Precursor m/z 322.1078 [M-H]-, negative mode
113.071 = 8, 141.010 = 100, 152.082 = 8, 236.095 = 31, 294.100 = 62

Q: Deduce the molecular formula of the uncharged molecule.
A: C14H18ClN5O2
Q: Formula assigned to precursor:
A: C14H17ClN5O2-
Q: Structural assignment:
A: CCCCn1nnc(NC(=O)COc2ccc(Cl)cc2C)n1
Q: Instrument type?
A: Orbitrap ID-X
Q: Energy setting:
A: NCE 15
